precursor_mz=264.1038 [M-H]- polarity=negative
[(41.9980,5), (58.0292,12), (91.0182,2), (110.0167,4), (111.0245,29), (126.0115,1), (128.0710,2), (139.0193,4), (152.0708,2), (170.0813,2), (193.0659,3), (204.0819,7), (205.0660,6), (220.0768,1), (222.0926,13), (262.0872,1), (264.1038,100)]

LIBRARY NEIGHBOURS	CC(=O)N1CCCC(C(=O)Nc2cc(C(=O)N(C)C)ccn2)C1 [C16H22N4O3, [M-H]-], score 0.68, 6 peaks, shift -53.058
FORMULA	C14H16FNO3
PRECURSOR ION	C14H15FNO3-
DIAGNOSTIC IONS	41.9980 = cyanate
SMILES	CC(=O)N1CCC(C(=O)c2cc(F)ccc2O)CC1
INSTRUMENT	Orbitrap ID-X
COLLISION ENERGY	merged NCE 20/45/60
